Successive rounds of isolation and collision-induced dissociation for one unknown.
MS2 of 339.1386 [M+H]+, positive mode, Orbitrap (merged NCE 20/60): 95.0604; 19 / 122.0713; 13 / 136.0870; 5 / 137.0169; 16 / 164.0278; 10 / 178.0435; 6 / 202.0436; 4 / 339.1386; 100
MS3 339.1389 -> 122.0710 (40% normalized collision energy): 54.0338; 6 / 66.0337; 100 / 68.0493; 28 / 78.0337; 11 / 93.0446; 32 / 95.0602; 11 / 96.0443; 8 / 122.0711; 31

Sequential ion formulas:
C17H19N6S+ -(C11H11N3S)-> C6H8N3+
Formula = C17H18N6S
Smiles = Cc1cncnc1N1CC2CN(c3nc4cnccc4s3)CC2C1
